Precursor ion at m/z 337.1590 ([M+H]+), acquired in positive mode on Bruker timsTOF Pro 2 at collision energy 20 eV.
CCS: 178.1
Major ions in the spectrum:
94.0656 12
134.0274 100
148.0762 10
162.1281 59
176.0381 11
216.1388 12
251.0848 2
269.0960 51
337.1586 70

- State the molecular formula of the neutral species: C17H24N2O3S
- Annotated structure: O=C(CCN1CCCS1(=O)=O)N(c1ccccc1)C1CCCC1
- Proposed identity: N-cyclopentyl-3-(1,1-dioxo-1lambda6,2-thiazolidin-2-yl)-N-phenylpropanamide
